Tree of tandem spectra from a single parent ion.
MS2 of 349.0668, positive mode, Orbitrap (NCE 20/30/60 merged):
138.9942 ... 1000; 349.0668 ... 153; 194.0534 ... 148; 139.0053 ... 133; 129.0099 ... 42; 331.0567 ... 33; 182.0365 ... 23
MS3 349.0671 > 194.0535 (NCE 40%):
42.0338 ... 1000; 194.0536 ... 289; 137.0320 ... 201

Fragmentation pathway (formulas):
C13H13ClF3N4O2+ -(C7H6ClNO)-> C6H7F3N3O+
1. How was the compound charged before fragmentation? [M+H]+
2. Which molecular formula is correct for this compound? C13H12ClF3N4O2
3. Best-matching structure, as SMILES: C(Cn1nc(C(F)(F)F)n(C)c1=O)NC(=O)c1ccccc1Cl
